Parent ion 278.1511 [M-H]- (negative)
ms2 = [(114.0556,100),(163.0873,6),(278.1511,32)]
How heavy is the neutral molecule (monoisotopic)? 279.1583
Formulas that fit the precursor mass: C14H21N3O3 (+0.3 ppm), C9H22ClN7O (+3.4 ppm), C11H22FN3O4 (-3.8 ppm), C8H22N7O2P (+4.0 ppm); 5 CHNOPSFCl formulas within 5 ppm
Formula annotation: C14H21N3O3
Tentative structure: Cc1nn(C)c(C)c1CCC(=O)N1CCCC1C(=O)O
Instrument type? Orbitrap ID-X
Which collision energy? NCE 20%
